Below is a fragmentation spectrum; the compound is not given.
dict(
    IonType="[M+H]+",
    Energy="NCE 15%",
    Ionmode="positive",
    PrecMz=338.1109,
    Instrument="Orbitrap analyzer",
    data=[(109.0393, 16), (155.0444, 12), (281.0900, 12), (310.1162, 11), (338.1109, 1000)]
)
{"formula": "C16H14F3N3O2", "smiles": "FC(F)(F)C1CCN(C(=O)c2ccnc(OC)n2)c2ccccc21"}
